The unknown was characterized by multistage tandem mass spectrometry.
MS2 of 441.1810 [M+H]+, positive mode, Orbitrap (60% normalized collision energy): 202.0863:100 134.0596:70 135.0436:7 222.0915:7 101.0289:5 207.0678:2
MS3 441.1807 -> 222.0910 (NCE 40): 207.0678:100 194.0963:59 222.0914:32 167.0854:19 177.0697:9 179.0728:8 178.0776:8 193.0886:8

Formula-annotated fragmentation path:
C27H25N2O4+ -(C12H13NO3)-> C15H12NO+
FORMULA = C27H24N2O4
SMILES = COc1ccc(-c2nc(CN3C(=O)C(O)(c4ccc(C)cc4)c4ccccc43)c(C)o2)cc1
